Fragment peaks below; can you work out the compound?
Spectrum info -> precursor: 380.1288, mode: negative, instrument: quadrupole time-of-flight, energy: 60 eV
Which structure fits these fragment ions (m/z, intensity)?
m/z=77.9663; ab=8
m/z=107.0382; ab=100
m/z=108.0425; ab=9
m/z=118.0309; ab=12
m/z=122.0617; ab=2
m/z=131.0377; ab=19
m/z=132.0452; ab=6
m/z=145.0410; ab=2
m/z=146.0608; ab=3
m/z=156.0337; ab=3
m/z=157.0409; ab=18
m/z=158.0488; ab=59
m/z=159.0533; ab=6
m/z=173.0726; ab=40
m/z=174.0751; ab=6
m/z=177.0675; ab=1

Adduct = [M-H]-
Formula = C17H23N3O5S
Smiles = CCC(C)CC(NS(=O)(=O)c1cnn(-c2ccccc2OC)c1)C(=O)O
